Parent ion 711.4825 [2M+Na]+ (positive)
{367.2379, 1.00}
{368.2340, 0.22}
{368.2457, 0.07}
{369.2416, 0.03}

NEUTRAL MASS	344.2464
FORMULA	C21H32N2O2
PRECURSOR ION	C42H64N4NaO4+
INSTRUMENT	Bruker timsTOF Pro 2
COLLISION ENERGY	20 eV
CCS	273.7
